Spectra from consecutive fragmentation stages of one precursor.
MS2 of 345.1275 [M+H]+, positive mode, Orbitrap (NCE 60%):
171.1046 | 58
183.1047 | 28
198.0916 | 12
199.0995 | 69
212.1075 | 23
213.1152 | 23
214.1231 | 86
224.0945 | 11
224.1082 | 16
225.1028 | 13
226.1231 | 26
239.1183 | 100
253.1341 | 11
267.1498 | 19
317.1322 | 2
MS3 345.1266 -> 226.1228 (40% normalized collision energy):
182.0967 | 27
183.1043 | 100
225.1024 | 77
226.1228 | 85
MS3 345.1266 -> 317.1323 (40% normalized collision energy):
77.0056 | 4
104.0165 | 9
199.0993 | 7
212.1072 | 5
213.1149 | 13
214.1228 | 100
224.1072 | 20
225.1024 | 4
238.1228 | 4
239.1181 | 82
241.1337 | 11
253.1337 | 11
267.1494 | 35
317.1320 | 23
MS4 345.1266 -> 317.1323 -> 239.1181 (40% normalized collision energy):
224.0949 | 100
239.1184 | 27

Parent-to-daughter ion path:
C18H21N2O3S+ -(CO)-> C17H21N2O2S+ -(C2H6OS)-> C15H15N2O+
{"formula": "C18H20N2O3S", "smiles": "COc1ccc2nc(C3CC3)cc(C(=O)N3CC[S+]([O-])CC3)c2c1"}
